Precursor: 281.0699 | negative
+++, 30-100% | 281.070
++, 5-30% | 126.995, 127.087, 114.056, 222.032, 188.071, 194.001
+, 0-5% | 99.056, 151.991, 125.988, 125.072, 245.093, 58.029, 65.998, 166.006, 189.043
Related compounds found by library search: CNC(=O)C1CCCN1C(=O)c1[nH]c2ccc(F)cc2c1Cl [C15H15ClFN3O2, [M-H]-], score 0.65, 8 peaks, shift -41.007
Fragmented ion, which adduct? [M-H]-
What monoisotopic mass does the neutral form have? 282.0771
Assigned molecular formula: C13H15ClN2O3
What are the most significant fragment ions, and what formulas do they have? 222.032 C11H9ClNO2-; 194.001 C9H5ClNO2-; 188.071 C11H10NO2-; 127.087 C6H11N2O-; 126.995 C6H4ClO-
Unsaturation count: 7
What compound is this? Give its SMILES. CNC(=O)C1CCCN1C(=O)c1ccc(O)c(Cl)c1
Instrument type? Orbitrap ID-X
Energy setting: NCE 20/45/60 merged
